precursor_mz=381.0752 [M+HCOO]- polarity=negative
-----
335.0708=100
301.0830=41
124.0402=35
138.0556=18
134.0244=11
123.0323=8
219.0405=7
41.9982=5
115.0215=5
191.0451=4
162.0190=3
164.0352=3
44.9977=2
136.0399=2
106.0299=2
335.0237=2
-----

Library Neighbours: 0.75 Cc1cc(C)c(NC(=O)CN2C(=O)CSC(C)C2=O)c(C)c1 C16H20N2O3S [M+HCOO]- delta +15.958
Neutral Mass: 336.0780
Formula: C15H16N2O5S
Fragments: 335.0708 C15H15N2O5S-, 301.0830 C15H13N2O5-, 138.0556 C7H8NO2-, 134.0244 C7H4NO2-, 124.0402 C6H6NO2-
Rdbe: 9
Smiles: CC1SC(C)C(=O)N(CC(=O)Nc2ccc3c(c2)OCO3)C1=O
Instrument: Orbitrap ID-X, MSn scans merged into one pseudo-MS2
Collision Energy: stepped or merged NCE 15/20/40/60
